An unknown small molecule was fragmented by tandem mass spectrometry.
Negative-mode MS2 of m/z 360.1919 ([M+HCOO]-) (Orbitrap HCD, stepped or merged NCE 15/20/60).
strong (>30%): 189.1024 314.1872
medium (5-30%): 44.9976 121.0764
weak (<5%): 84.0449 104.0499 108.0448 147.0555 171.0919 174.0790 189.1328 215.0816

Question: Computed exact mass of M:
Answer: 315.1947
Question: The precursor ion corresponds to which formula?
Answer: C19H26N3O4-
Question: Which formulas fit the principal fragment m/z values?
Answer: 314.1872 C18H24N3O2-, 189.1024 C11H13N2O-, 121.0764 C7H9N2-
Question: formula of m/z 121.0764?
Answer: C7H9N2-
Question: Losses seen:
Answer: CH2O2 (formic acid from the adduct) to 314.1872
Question: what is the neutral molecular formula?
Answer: C18H25N3O2
Question: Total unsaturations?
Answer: 8
Question: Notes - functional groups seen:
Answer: amide, urea, benzene ring
Question: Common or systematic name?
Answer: N-(5-{[(cyclohexylamino)carbonyl]amino}-2-methylphenyl)cyclopropanecarboxamide
Question: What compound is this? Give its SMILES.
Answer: Cc1ccc(NC(=O)NC2CCCCC2)cc1NC(=O)C1CC1
